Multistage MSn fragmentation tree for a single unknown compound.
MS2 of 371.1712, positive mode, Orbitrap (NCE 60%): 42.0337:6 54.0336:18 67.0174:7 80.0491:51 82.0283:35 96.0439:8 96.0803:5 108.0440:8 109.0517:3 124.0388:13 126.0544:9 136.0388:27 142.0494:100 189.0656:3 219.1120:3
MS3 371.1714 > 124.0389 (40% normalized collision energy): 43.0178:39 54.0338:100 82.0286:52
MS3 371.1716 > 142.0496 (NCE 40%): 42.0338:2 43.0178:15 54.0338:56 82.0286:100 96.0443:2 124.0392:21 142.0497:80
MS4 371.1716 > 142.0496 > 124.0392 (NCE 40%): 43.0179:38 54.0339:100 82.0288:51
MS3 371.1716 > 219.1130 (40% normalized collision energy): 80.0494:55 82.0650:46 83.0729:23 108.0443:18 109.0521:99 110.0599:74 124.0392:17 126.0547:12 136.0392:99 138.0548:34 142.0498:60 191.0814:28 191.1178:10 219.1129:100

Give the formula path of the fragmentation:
C19H23N4O4+ -(C13H17N3O2)-> C6H6NO2+
C19H23N4O4+ -(C7H8N2O2)-> C12H15N2O2+
{"adduct": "[M+H]+", "formula": "C19H22N4O4", "smiles": "Cc1nc(C(=O)N2CC3(CCN(C(=O)c4ccn(C)c(=O)c4)C3)C2)c(C)o1"}
